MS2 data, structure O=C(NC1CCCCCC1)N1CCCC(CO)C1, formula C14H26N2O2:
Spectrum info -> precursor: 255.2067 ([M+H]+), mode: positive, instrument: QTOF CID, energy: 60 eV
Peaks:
+++ (30-100%): [70.0658 [C4H8N+] / 79.0550 [C6H7+] / 81.0699 [C6H9+] / 98.0973 [C6H12N+] / 116.1080 [C6H14NO+]]
++ (5-30%): [69.0700 [C5H9+] / 77.0388 [C6H5+] / 82.0658 [C5H8N+] / 83.0736 [C5H9N+] / 96.0814 [C6H10N+]]
+ (0-5%): [68.0498 [C4H6N+] / 71.0495 [C4H7O+]]
